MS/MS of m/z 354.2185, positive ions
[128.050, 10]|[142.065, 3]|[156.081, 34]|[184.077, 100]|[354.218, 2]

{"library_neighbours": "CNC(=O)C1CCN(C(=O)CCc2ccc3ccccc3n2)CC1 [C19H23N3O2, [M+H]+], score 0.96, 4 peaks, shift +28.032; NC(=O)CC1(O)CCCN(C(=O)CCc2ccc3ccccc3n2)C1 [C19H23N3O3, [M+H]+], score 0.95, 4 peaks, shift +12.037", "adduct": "[M+H]+", "formula": "C21H27N3O2", "smiles": "O=C(CCc1ccc2ccccc2n1)N1CCCC(C(=O)NC(C)C)C1", "name": "(3R)-N-(propan-2-yl)-1-[3-(quinolin-2-yl)propanoyl]piperidine-3-carboxamide", "instrument": "Bruker timsTOF Pro 2", "collision_energy": "20/40/60 eV combined", "ccs": "186.8"}
